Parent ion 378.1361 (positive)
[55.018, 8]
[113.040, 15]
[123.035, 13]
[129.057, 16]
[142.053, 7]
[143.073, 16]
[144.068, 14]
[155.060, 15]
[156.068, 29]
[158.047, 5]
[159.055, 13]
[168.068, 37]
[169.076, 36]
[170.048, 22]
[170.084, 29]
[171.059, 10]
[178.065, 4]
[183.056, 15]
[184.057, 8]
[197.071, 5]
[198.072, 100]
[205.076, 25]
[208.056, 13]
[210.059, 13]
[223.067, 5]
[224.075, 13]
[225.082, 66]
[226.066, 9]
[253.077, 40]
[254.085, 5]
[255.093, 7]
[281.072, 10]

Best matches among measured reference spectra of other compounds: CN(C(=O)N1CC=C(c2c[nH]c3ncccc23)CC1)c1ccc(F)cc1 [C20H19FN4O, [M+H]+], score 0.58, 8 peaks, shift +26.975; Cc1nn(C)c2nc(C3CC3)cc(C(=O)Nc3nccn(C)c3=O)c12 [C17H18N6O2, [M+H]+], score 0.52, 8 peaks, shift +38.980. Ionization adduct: [M+H]+. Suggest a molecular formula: C20H16FN5O2. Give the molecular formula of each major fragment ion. 253.077 C15H10FN2O+; 225.082 C14H10FN2+; 205.076 C14H9N2+; 169.076 C11H9N2+; 155.060 C10H7N2+. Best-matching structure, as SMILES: O=C(CCn1ccnn1)Nc1ccc(Oc2ccc(F)cc2)c2ccncc12. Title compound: N-[5-(4-fluorophenoxy)isoquinolin-8-yl]-3-(1H-1,2,3-triazol-1-yl)propanamide. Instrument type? Orbitrap ID-X. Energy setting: NCE 60%.
